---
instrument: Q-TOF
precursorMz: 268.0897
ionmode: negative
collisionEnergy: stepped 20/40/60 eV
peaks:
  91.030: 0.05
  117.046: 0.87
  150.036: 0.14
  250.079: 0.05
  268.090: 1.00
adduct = [M-H]-
neutral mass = 269.0964
formula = C15H12FN3O
fragments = 250.079 C15H9FN3-; 150.036 C8H5FNO-; 117.046 C7H5N2-
neutral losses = H2O (water) to 250.079
smiles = Cc1cc(F)ccc1NC(=O)c1ccc2nccn2c1
